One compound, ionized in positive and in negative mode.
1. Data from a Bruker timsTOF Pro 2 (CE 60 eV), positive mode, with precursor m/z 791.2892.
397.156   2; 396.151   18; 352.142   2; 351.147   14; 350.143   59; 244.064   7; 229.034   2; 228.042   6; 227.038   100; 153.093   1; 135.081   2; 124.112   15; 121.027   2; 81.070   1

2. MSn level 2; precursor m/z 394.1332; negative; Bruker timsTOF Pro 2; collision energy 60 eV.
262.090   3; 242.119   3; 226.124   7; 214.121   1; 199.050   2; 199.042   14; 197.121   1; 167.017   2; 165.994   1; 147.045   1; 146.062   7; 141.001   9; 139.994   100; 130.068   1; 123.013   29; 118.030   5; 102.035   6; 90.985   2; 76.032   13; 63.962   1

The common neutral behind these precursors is 395.1410 from 791.2892 as [2M+H]+; 395.1405 from 394.1332 as [M-H]-.
formula: C19H25NO6S
fragments: from the [2M+H]+ precursor, 350.143 C18H24NO4S+; 244.064 C10H14NO4S+; 227.038 C10H11O4S+; 124.112 C8H14N+
smiles: COCCS(=O)(=O)c1ccc(C(=O)N2C(C(=O)O)CC3CCCCC32)cc1
